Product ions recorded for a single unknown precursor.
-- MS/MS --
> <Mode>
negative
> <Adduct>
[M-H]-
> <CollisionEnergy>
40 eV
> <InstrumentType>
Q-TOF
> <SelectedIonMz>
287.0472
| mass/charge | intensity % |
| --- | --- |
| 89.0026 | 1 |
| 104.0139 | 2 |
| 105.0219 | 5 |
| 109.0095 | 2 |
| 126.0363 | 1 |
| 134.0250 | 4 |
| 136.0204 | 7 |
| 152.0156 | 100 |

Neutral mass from [M-H]-: 287.0472 + 1.0073 = 288.0545 Da.
Candidate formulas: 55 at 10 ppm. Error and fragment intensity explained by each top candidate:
C14H9FN2O4 -0.6 ppm, 100%
C10H8N8OS +1.0 ppm, 100%
C17H8N2O3 +3.4 ppm, 100%
C11H10F2N2O5 -4.5 ppm, 100%
C12H9ClN6O +6.4 ppm, 100%
Both C14H9FN2O4 and C17H8N2O3 annotate the same product ions, yet the formula is C14H9FN2O4 (-0.6 ppm, RDBE 11).
Working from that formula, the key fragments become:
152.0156 C7H3FNO2-, loss of C7H5NO2
136.0204 C7H3FNO-, loss of C7H5NO3
134.0250 C7H4NO2-, loss of C7H4FNO2
105.0219 C6H3NO-, loss of C8H5FNO3
Observed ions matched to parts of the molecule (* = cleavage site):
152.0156 *C(=O)Nc1cc(F)ccc1O
136.0204 *C(=O)Nc1cc(F)ccc1*
134.0250 *c1ncoc1-c1ccco1
105.0219 *Nc1cc(*)ccc1O
Verdict: O=C(Nc1cc(F)ccc1O)c1ncoc1-c1ccco1 (formula C14H9FN2O4).
